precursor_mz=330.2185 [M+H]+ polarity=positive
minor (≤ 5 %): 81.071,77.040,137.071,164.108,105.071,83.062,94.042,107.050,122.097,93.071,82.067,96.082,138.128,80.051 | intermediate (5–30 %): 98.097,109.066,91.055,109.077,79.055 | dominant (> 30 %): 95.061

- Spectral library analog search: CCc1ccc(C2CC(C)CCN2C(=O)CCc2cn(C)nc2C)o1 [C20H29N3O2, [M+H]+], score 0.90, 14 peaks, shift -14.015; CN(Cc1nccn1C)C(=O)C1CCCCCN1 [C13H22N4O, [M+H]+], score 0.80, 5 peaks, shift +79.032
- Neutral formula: C19H27N3O2
- Main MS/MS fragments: 109.066 C7H9O+, 98.097 C6H12N+, 95.061 C5H7N2+
- Functional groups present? amide, furan, pyrazole
- What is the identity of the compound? 1-[2-(5-ethylfuran-2-yl)azepan-1-yl]-3-(1-methyl-1H-pyrazol-4-yl)propan-1-one
- Structure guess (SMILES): CCc1ccc(C2CCCCCN2C(=O)CCc2cnn(C)c2)o1
- Instrument: Bruker timsTOF Pro 2
- CE: 60 eV
- Collision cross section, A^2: 182.6
